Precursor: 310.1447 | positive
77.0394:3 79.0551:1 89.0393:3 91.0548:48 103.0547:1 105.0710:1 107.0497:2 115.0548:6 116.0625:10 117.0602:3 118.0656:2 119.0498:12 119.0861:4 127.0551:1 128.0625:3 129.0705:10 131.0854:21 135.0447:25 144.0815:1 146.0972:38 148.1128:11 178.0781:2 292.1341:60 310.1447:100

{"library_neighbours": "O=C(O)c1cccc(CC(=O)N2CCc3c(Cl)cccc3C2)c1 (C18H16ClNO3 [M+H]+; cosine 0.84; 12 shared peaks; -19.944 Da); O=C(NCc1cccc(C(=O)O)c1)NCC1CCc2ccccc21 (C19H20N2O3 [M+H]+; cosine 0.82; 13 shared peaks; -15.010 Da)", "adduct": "[M+H]+", "neutral_mass": "309.1365", "formula": "C19H19NO3", "rdbe": "11", "groups": "carboxylic acid, amide, benzene ring", "smiles": "CC1Cc2ccccc2CN1C(=O)Cc1cccc(C(=O)O)c1", "instrument": "Bruker timsTOF Pro 2", "collision_energy": "20/40/60 eV combined", "ccs": "177.2"}
